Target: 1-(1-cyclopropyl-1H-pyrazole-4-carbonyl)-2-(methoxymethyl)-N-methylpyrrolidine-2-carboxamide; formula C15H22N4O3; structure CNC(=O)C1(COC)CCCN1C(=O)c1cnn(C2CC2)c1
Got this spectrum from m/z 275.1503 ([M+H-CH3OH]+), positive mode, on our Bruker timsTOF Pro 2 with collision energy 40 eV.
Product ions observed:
95.0248 | 12% "C4H3N2O+"; 135.0558 | 100% "C7H7N2O+"; 232.1079 | 11% "C12H14N3O2+"; 275.1536 | 3% "C14H19N4O2+"
Collision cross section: 164.4
